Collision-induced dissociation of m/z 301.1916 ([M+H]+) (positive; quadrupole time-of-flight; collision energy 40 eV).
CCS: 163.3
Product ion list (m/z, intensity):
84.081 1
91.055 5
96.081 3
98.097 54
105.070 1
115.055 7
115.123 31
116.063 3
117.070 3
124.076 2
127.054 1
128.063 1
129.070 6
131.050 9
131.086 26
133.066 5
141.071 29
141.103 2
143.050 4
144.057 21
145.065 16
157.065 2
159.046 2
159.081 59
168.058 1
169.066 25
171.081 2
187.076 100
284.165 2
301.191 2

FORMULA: C18H24N2O2
SMILES: NCC1CCCN(C(=O)C2CC23CCOc2ccccc23)C1
